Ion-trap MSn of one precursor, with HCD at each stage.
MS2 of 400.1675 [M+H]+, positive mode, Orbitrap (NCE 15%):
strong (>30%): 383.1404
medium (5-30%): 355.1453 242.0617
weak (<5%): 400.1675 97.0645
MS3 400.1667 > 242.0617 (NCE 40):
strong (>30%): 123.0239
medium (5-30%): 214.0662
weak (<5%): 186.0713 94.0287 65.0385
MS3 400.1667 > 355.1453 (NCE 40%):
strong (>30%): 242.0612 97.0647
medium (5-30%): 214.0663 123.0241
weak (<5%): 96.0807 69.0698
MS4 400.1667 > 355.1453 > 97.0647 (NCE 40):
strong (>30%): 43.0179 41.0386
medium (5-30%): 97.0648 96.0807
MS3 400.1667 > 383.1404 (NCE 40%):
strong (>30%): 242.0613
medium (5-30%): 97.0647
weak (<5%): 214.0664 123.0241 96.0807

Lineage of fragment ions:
C21H23FN3O4+ -(C7H14N2O2)-> C14H9FNO2+
C21H23FN3O4+ -(CH3NO)-> C20H20FN2O3+ -(C14H11FN2O2)-> C6H9O+
C21H23FN3O4+ -(H3N)-> C21H20FN2O4+
{"formula": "C21H22FN3O4", "smiles": "NC(=O)C1(CNC(=O)c2cccc(NC(=O)c3ccc(F)cc3)c2)CCOCC1"}
